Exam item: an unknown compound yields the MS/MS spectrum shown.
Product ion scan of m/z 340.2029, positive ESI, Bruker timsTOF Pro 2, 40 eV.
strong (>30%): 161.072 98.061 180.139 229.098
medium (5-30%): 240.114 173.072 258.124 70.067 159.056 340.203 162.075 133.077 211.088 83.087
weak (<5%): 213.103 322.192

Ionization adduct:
[M+H]+
Predicted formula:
C20H25N3O2
Any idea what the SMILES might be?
O=C(Nc1ccc(-c2cnco2)cc1)C1CCN(C2CCCCC2)C1
